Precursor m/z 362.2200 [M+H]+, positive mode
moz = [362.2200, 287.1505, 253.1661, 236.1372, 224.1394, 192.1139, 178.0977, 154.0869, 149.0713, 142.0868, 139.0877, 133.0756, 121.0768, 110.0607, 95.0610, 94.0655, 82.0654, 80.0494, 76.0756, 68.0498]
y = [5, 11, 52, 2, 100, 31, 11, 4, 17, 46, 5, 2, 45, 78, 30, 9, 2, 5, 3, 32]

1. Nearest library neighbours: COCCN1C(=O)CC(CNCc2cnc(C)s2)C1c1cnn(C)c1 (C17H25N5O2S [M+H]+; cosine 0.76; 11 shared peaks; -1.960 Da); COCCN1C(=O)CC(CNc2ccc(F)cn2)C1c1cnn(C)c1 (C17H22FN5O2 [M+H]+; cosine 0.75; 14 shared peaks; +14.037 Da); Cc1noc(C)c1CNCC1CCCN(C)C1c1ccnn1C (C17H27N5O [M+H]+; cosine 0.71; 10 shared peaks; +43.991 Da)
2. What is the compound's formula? C18H27N5O3
3. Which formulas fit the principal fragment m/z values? 253.1661 C12H21N4O2+; 224.1394 C11H18N3O2+; 142.0868 C7H12NO2+; 121.0768 C7H9N2+; 110.0607 C6H8NO+
4. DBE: 8
5. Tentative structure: C1(=O)CC(CNCc2c(C)noc2C)C(c2cnn(C)c2)N1CCOC
6. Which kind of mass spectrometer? Bruker timsTOF Pro 2
7. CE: 20/40/60 eV combined
8. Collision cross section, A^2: 187.4
